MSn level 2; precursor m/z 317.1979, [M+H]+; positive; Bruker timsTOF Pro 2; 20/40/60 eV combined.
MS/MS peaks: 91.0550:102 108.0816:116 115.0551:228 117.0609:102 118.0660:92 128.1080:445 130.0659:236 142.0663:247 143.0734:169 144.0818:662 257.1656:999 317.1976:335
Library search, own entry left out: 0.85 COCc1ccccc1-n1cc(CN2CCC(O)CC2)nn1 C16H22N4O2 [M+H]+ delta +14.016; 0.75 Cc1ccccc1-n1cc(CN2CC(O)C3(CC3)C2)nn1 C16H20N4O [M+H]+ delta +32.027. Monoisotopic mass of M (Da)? 316.1899. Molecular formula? C17H24N4O2. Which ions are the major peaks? 128.1080 C7H14NO+, 108.0816 C7H10N+, 91.0550 C7H7+. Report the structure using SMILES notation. COCc1ccccc1-n1cc(CN2CC(C)OC(C)C2)nn1.
